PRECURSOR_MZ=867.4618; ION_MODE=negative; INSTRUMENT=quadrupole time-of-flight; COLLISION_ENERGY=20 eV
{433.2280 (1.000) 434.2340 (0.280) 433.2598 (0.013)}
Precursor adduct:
[2M-H]-
Based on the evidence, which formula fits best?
C22H34N4O3S
Fragmentation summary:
433.2280 C22H33N4O3S-
